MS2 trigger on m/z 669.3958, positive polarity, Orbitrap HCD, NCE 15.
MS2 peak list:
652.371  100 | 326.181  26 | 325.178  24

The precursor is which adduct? [M+NH4]+. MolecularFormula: C34H53NO11. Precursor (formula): C34H57N2O11+. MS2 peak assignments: 652.371 C34H54NO11+. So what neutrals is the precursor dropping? H3N (ammonia from the adduct) to 652.371. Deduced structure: C=CCN1CCC23c4c5ccc(O)c4OC2C(OCCOCCOCCOCCOCCOCCOCCOC)CCC3(O)C1C5. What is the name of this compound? Naloxegol.
